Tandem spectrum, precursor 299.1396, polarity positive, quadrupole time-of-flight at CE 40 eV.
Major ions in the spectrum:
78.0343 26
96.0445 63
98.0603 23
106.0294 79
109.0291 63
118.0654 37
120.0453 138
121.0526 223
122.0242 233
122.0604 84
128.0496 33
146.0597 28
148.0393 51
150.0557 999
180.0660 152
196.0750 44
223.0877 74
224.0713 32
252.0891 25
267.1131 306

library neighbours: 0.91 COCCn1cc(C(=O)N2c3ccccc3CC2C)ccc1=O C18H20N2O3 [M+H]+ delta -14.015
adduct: [M+H]+
candidate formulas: C8H20FN6O3P (+1.6 ppm), C17H18N2O3 (+1.9 ppm), C16H23ClO3 (-4.2 ppm), C11H19N6O2P (+5.4 ppm); 33 CHNOPSFCl formulas within 10 ppm
formula: C17H18N2O3
precursor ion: C17H19N2O3+
fragments: 267.1131 C16H15N2O2+, 180.0660 C9H10NO3+, 150.0557 C8H8NO2+, 122.0242 C6H4NO2+, 121.0526 C7H7NO+
neutral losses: CH4O (methanol) to 267.1131
groups: amide, methoxy, benzene ring, pyridine
smiles: COCCn1cc(C(=O)N2CCc3ccccc32)ccc1=O
